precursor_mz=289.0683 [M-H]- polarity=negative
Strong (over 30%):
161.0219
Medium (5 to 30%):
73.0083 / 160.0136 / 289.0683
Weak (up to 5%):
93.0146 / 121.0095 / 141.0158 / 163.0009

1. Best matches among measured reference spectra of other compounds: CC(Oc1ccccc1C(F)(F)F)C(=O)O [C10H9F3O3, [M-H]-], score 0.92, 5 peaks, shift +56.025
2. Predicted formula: C13H13F3O4
3. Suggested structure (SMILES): FC(F)(F)c1cc(C(=O)O)ccc1OC1CCOCC1
4. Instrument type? Orbitrap ID-X, MSn scans merged into one pseudo-MS2
5. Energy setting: NCE 20/30/40/60 merged
